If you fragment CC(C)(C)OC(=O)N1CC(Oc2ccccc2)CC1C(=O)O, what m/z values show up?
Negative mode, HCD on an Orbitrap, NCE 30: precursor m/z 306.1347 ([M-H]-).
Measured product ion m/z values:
41.998 3
57.034 2
66.034 6
68.050 8
73.065 14
93.034 100
112.040 10
138.019 3
168.102 6
206.081 13
212.092 11
306.134 11
